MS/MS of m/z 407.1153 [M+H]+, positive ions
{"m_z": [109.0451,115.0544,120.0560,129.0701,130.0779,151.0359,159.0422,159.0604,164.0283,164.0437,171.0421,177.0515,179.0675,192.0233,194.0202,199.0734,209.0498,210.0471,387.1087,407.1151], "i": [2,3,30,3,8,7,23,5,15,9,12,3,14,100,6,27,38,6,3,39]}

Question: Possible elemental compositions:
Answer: C19H17F3N4OS (+1.2 ppm), C13H19FN6O6S (+2.3 ppm), C23H22Cl2F2 (+3.4 ppm), C15H23ClF4N2O2S (-6.1 ppm), C18H25ClF2N2S2 (-8.7 ppm); 203 CHNOPSFCl formulas within 10 ppm
Question: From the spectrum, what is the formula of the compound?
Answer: C19H17F3N4OS
Question: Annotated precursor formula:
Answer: C19H18F3N4OS+
Question: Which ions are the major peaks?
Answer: 209.0498 C8H9N4OS+, 199.0734 C11H10F3+, 192.0233 C8H6N3OS+, 171.0421 C9H6F3+, 159.0604 C11H8F+, 159.0422 C8H6F3+, 151.0359 C9H5F2+, 129.0701 C10H9+
Question: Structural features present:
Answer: amide; benzene ring; pyrazole; thiazole; trifluoromethyl
Question: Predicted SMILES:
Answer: Cn1cc(-c2nc(C(=O)NCC3(c4cccc(C(F)(F)F)c4)CC3)cs2)cn1
Question: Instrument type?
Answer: Bruker timsTOF Pro 2
Question: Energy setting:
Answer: 20/40/60 eV combined
Question: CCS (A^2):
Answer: 192.2
